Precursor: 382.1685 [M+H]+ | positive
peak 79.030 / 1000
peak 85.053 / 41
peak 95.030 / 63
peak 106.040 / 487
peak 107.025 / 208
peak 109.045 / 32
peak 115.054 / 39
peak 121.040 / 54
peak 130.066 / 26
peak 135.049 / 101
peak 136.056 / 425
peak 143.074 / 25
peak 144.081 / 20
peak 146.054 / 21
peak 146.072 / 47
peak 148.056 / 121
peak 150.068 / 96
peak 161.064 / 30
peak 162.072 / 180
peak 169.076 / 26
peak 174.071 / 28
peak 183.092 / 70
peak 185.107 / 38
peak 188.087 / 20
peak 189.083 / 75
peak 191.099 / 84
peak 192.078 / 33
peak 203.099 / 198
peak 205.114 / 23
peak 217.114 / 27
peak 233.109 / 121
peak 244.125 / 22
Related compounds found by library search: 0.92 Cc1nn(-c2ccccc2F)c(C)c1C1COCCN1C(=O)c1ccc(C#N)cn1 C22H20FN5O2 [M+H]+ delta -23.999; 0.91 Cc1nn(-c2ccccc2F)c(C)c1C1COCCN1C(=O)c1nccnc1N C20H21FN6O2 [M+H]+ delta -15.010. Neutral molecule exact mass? 381.1601. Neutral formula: C20H20FN5O2. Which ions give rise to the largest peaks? 203.099 C12H12FN2+; 107.025 C5H3N2O+; 106.040 C5H4N3+. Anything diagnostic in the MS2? 109.045 = fluorobenzyl. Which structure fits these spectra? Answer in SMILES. Cc1nn(-c2ccccc2F)c(C)c1C1COCCN1C(=O)c1cnccn1. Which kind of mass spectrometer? Bruker timsTOF Pro 2. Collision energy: 60 eV. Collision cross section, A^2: 189.5.
